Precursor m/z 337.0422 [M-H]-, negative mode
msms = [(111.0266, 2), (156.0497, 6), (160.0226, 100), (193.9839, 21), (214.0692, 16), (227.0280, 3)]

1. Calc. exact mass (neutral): 338.0492
2. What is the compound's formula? C15H15ClN2O3S
3. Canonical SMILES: CCC(C)(NC(=O)c1csc(-c2ccccc2Cl)n1)C(=O)O
4. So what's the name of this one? 2-{[2-(2-chlorophenyl)-1,3-thiazol-4-yl]formamido}-2-methylbutanoic acid
5. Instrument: Bruker timsTOF Pro 2
6. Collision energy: 40 eV
7. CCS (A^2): 183.8
